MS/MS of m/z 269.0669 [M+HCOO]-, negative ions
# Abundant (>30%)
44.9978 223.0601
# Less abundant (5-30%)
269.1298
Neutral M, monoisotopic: 224.0685
Formula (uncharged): C11H12O5
Precursor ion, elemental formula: C12H13O7-
What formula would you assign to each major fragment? 223.0601 C11H11O5-, 44.9978 CHO2-
Functional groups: lactone, phenol, alcohol, methoxy, benzene ring
Name: 4,8-dihydroxy-6-methoxy-3-methyl-3,4-dihydro-1h-isochromen-1-one
Structure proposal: COc1cc(O)c2c(c1)C(O)C(C)OC2=O
Which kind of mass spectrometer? Orbitrap ID-X
Collision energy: NCE 20%
